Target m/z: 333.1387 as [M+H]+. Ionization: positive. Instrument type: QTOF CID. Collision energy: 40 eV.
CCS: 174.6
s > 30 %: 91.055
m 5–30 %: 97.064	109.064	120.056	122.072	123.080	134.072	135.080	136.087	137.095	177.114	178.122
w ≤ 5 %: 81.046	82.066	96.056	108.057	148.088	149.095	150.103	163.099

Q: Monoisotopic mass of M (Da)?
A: 332.1307
Q: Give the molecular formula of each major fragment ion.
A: 177.114 C9H13N4+; 136.087 C7H10N3+; 122.072 C6H8N3+; 120.056 C6H6N3+; 91.055 C7H7+
Q: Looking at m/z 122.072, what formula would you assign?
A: C6H8N3+
Q: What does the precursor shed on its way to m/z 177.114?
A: C7H8O2S
Q: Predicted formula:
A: C16H20N4O2S
Q: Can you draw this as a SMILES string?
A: CC1CN(S(=O)(=O)Cc2ccccc2)CCN1c1cnccn1
